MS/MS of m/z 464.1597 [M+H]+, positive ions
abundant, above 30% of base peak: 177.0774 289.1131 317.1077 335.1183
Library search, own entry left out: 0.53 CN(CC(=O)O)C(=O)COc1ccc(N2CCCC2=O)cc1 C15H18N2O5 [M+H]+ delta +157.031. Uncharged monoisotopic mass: 463.1526. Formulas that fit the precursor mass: C20H25N5O6S (-0.3 ppm), C19H33Cl2F2NO3S (-0.4 ppm), C20H31ClNO7P (-0.5 ppm), C19H23FN7O4P (-1.9 ppm); 130 CHNOPSFCl formulas within 5 ppm. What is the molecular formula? C20H25N5O6S. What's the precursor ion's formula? C20H26N5O6S+. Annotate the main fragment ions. 335.1183 C15H19N4O3S+; 317.1077 C15H17N4O2S+; 177.0774 C8H9N4O+. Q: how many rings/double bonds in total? 11. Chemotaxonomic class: Amino acids, peptides, and analogues. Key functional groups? carboxylic acid; amide; thiophene; pyrimidine. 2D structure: Cc1cc(C(=O)NC(CCC(=O)O)C(=O)O)sc1CCC1CNc2[nH]c(N)nc(=O)c2C1. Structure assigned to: Pelitrexol. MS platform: Orbitrap ID-X. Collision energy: NCE 30.
